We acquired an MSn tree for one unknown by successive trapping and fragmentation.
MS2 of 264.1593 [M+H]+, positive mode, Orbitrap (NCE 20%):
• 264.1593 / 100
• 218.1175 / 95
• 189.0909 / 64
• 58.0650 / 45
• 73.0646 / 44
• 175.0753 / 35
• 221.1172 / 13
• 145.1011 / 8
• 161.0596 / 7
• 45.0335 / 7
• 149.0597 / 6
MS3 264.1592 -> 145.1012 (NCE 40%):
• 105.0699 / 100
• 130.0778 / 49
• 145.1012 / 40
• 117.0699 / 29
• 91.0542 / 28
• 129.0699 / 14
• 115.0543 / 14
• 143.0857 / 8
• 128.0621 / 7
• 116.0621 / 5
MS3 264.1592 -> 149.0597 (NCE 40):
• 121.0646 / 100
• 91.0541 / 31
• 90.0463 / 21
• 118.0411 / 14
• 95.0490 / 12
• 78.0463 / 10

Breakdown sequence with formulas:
C15H22NO3+ -(C4H9NO3)-> C11H13+
C15H22NO3+ -(C6H13NO)-> C9H9O2+
Q: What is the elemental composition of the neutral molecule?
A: C15H21NO3
Q: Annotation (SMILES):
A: CCOC1CCNC(c2ccc(C(=O)OC)cc2)C1
